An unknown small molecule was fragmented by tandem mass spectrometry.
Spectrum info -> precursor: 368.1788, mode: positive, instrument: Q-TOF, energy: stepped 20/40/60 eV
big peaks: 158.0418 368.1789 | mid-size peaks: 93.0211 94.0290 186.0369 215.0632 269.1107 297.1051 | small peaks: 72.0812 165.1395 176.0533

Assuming [M+H]+, what neutral mass results? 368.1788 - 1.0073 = 367.1715 Da.
57 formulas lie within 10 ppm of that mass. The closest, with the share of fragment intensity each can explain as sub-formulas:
C13H21N9O4 -0.3 ppm, 100%
C18H23F2N3O3 +2.1 ppm, 100%
C14H22FN9S +3.4 ppm, 100%
Fragment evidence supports C18H23F2N3O3 and C13H21N9O4 equally; accepted formula C18H23F2N3O3 at +2.1 ppm with RDBE 8.
Breaking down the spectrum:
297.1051 C14H15F2N2O3+, loss of pyrrolidine (C4H9N)
269.1107 C13H15F2N2O2+, loss of C5H9NO
215.0632 C9H9F2N2O2+, loss of C9H15NO
186.0369 C8H6F2NO2+, loss of C10H18N2O
158.0418 C7H6F2NO+, loss of C11H18N2O2
94.0290 C5H4NO+, loss of C13H20F2N2O2
93.0211 C5H3NO+, loss of C13H21F2N2O2
We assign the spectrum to 2-(2,2-difluoroethoxy)-6-[4-(pyrrolidine-1-carbonyl)piperidine-1-carbonyl]pyridine, formula C18H23F2N3O3, SMILES O=C(c1cccc(OCC(F)F)n1)N1CCC(C(=O)N2CCCC2)CC1.
